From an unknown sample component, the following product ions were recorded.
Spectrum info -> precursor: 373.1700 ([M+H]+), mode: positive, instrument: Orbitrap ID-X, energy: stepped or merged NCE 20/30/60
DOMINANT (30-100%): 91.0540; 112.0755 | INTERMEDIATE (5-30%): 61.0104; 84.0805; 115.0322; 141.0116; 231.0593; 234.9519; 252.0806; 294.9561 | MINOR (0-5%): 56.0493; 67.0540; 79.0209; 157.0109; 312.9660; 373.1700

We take [M+H]+, so the intact neutral weighs 373.1700 - 1.0073 = 372.1627 Da.
5 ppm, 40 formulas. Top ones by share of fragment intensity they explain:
C16H25FN4O3S -1.1 ppm, 87%
C10H26FN8O2PS +1.7 ppm, 89%
C19H24N4O2S +2.0 ppm, 90%
Tie-break: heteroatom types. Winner C19H24N4O2S (+2.0 ppm, RDBE 10); runner-up C10H26FN8O2PS needs more element kinds.
Interpreting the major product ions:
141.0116 C5H5N2OS+, loss of C14H20N2O
115.0322 C4H7N2S+, loss of C15H18N2O2
112.0755 C6H10NO+, loss of C13H15N3OS
91.0540 C7H7+, loss of C12H18N4O2S; benzyl/tropylium
84.0805 C5H10N+, loss of C14H15N3O2S; tetrahydropyridinium (piperidine type)
67.0540 C5H7+, loss of C14H18N4O2S
56.0493 C3H6N+, loss of C16H19N3O2S
Our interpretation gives H3B-120 (C19H24N4O2S): Cc1csc(NC(=O)C2CCN(C(=O)N(C)Cc3ccccc3)CC2)n1
